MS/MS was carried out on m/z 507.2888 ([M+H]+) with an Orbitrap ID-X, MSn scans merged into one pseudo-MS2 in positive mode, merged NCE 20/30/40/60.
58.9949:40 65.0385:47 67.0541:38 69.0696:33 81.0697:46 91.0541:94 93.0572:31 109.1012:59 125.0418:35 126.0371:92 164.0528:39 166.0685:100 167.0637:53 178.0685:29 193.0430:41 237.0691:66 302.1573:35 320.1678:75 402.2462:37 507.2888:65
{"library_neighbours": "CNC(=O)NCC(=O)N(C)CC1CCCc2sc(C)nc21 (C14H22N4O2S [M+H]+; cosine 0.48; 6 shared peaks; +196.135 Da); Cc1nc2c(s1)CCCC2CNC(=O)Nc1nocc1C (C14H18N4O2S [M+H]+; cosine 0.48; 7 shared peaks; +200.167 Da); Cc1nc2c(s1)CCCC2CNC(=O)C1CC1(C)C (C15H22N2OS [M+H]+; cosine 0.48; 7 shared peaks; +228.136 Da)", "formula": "C27H42N2O5S", "class": "Epothilones and analogues", "smiles": "CC(=Cc1csc(C)n1)C1CC2OC2(C)CCCC(C)C(O)C(C)C(=O)C(C)(C)C(O)CC(=O)N1", "name": "Ixabepilone"}
